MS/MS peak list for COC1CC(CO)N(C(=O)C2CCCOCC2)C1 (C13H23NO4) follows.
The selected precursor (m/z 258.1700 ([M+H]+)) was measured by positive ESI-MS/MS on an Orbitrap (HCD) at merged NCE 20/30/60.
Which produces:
(55.0540 : 28) C4H7+; (79.0538 : 27) C6H7+; (81.0695 : 80) C6H9+; (114.0909 : 46) C6H12NO+; (127.0749 : 29) C7H11O2+; (132.1015 : 87) C6H14NO2+; (258.1699 : 100) C13H24NO4+
